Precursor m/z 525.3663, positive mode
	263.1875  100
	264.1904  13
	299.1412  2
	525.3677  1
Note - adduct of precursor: [2M+H]+. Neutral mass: 262.1794. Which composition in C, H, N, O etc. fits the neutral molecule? C14H22N4O. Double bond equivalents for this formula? 6. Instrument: Bruker timsTOF Pro 2. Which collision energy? 20 eV. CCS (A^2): 239.7.
